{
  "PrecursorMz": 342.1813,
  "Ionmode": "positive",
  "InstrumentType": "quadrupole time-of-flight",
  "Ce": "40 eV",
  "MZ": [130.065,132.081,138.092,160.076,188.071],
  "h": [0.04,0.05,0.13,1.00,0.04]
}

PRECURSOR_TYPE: [M+H]+
Formulas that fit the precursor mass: C19H23N3O3 (+0.2 ppm), C13H29Cl2N5O (-2.6 ppm), C12H20FN9O2 (+4.8 ppm), C13H28ClN3O5 (+6.7 ppm), C11H28ClN7OS (-7.1 ppm); 42 CHNOPSFCl formulas within 10 ppm
Which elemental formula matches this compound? C19H23N3O3
Proposed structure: C(=O)(CN1CCc2ccccc2C1=O)NC12CCCCC1NC(=O)C2
